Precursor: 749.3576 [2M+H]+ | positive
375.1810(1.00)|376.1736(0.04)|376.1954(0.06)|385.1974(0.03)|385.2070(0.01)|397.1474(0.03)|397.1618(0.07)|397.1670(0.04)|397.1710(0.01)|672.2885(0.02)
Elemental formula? C22H22N4O2. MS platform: Bruker timsTOF Pro 2. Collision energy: 20 eV. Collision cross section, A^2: 268.1.
